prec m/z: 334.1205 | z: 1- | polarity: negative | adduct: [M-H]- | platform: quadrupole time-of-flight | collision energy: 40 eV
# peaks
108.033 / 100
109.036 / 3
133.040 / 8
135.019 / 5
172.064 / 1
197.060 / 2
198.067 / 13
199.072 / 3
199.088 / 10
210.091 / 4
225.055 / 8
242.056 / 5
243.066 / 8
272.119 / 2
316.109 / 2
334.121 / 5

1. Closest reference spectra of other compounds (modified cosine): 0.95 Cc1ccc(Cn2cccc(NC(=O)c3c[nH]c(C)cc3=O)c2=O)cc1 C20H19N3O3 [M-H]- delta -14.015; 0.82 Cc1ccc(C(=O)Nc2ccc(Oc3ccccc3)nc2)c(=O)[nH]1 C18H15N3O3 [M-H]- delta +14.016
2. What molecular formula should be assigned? C19H17N3O3
3. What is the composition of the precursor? C19H16N3O3-
4. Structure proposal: Cc1ccc(C(=O)Nc2cccn(Cc3ccccc3)c2=O)c(=O)[nH]1
